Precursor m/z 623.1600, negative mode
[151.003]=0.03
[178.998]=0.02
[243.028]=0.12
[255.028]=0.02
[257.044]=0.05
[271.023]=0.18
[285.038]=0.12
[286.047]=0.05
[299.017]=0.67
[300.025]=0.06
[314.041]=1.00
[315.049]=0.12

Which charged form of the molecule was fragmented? [M-H]-. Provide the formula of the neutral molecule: C28H32O16. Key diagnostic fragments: 151.003 = flavonoid A-ring RDA ion (1,3A-). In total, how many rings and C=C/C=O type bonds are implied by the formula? 13. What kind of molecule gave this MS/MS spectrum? Flavonoids / Flavonoid glycosides. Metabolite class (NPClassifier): Shikimates and Phenylpropanoids; Flavonoids. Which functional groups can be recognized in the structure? phenol; alcohol; methoxy; glycoside; benzene ring. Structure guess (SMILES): COc1cc(-c2oc3cc(O)cc(O)c3c(=O)c2OC2OC(CO)C(O)C(O)C2OC2OC(C)C(O)C(O)C2O)ccc1O. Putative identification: Isorhamnetin 3-neohesperidoside. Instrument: Orbitrap ID-X. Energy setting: NCE 45.
